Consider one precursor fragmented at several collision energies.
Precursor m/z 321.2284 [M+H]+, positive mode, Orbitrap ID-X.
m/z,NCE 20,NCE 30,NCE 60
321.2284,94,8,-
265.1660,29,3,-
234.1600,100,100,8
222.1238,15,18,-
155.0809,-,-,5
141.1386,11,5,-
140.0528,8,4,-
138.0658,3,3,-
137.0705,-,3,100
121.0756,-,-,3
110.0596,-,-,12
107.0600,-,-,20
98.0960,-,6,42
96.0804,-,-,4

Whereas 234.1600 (C13H20N3O+) is the most intense fragment under gentle conditions, 137.0705 (C7H9N2O+) prevails under harsh ones.
What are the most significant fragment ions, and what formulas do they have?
265.1660 C13H21N4O2+; 234.1600 C13H20N3O+; 222.1238 C11H16N3O2+; 141.1386 C8H17N2+; 137.0705 C7H9N2O+; 110.0596 C6H8NO+; 107.0600 C6H7N2+; 98.0960 C6H12N+
Write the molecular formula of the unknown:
C17H28N4O2
Proposed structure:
C1CCN(Cc2n[nH]c3c2COCC3)C(CN2CCOCC2)C1
